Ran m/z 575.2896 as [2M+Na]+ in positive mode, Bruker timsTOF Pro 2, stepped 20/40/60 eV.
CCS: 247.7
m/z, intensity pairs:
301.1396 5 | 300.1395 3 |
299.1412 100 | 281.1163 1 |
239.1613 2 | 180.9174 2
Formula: C12H24N2O3S
Precursor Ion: C24H48N4NaO6S2+
